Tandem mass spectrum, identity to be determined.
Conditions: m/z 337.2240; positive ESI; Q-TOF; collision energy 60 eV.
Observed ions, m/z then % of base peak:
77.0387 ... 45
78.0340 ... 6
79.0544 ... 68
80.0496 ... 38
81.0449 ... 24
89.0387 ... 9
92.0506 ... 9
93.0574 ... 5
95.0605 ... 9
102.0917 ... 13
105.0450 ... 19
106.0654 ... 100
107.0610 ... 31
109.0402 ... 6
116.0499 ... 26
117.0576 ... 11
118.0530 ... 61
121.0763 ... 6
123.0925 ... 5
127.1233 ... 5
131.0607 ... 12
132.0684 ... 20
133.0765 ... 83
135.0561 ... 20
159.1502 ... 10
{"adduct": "[M+H]+", "formula": "C17H28N4O3", "smiles": "N1(CCOC)CCN(C(=O)c2c[nH]nc2C2CCOCC2)CC1C", "name": "1-(2-methoxyethyl)-2-methyl-4-[3-(oxan-4-yl)-1H-pyrazole-4-carbonyl]piperazine"}
